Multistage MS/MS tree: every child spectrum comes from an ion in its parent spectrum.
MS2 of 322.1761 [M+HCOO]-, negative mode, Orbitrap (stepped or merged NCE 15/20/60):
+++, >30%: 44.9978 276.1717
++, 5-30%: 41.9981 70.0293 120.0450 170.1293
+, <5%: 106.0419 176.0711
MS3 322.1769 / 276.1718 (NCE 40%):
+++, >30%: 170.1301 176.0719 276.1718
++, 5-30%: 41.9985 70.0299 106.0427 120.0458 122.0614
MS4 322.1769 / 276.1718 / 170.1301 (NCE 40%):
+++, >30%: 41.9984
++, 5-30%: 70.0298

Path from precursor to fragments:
C16H24N3O4-, minus CH2O2 gives C15H22N3O2-, minus C7H6O gives C8H16N3O-
Q: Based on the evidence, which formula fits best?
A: C15H23N3O2
Q: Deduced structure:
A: CC(C(=O)NCc1cccc(O)c1)N1CCN(C)CC1
